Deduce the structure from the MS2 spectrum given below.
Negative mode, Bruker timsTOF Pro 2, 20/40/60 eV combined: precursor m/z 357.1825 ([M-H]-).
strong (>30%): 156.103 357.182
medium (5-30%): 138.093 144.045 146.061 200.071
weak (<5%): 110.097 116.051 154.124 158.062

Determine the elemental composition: C20H26N2O4. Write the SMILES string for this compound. O=C(O)CCC1CCCCN1C(=O)CCC1Cc2ccccc2NC1=O.
